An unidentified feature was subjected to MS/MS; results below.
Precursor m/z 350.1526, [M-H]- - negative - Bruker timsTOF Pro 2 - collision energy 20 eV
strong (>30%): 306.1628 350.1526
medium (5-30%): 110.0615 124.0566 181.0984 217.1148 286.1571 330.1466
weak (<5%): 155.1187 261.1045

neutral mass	351.1594
precursor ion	C17H21FN3O4-
fragments	330.1466 C17H20N3O4-, 306.1628 C16H21FN3O2-, 181.0984 C9H13N2O2-, 124.0566 C7H7FN-, 110.0615 C6H8NO-
neutral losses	FH (hydrogen fluoride) to 330.1466, CO2 (carbon dioxide) to 306.1628
formula	C17H22FN3O4
rdbe	8
groups	carboxylic acid; amide; urea; benzene ring; piperidine; aryl fluoride
smiles	Cc1cc(F)c(NC(=O)C2CCN(C(=O)N(C)C)CC2)cc1C(=O)O
